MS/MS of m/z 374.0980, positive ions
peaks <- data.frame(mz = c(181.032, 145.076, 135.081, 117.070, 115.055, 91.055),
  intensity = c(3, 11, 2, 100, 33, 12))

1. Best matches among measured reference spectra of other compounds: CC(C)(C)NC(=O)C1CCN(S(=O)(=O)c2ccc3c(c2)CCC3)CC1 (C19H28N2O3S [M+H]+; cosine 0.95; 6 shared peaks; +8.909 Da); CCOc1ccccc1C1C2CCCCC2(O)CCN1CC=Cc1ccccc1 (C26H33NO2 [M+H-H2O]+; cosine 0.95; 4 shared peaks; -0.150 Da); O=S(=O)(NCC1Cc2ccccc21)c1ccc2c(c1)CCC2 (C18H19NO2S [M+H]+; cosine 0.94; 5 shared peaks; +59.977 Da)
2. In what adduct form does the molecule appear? [M+H]+
3. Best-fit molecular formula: C18H16FN3O3S
4. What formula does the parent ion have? C18H17FN3O3S+
5. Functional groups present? sulfonamide, benzene ring, aryl fluoride
6. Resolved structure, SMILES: Cc1ccc(F)cc1-c1nnc(NS(=O)(=O)c2ccc3c(c2)CCC3)o1
7. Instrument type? Bruker timsTOF Pro 2
8. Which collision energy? 40 eV
9. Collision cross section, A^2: 191.2
